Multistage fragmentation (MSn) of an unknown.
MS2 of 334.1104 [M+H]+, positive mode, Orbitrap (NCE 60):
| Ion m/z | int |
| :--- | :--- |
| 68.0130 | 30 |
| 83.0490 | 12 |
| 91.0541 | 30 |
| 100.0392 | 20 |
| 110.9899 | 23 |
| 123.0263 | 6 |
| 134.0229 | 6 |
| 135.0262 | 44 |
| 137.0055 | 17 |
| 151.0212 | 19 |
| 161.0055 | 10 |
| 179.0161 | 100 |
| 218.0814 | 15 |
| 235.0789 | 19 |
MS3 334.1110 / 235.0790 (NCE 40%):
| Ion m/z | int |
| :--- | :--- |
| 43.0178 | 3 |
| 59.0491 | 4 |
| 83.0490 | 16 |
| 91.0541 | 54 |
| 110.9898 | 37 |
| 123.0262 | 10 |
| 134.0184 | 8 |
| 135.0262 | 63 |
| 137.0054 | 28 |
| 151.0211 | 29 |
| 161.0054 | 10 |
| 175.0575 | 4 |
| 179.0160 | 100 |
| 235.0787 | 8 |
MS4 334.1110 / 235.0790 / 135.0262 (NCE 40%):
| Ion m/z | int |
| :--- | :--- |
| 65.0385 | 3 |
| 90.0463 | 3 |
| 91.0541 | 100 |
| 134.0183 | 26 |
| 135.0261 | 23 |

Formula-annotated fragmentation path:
C17H20NO4S+, minus C4H5NO2 gives C13H15O2S+, minus C5H8O2 gives C8H7S+
{"formula": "C17H19NO4S", "smiles": "C1C2=C(C(=O)CC1(C)C)C(c1cccs1)C(C(=O)OC)=C(N)O2", "name": "methyl 2-amino-7,7-dimethyl-5-oxo-4-(thiophen-2-yl)-5,6,7,8-tetrahydro-4H-chromene-3-carboxylate"}
